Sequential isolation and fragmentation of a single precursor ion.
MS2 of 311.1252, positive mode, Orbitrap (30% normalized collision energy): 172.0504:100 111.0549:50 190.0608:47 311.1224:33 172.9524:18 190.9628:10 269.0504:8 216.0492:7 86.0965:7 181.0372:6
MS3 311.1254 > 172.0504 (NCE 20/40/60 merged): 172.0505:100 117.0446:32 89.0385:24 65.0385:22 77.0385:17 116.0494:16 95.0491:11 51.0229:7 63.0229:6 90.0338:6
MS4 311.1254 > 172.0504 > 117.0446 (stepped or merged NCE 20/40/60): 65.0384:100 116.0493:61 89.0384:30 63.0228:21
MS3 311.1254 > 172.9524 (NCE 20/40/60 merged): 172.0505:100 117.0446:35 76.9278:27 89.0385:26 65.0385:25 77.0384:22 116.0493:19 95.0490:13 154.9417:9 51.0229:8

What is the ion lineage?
C15H15N6O2+ -(C6H9N3O)-> C9H6N3O+ -(C2HNO)-> C7H5N2+
Adduct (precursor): [M+H]+. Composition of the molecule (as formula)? C15H14N6O2. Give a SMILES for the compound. Cc1noc(C2CN(C(=O)c3cnn(-c4ccccc4)n3)C2)n1.
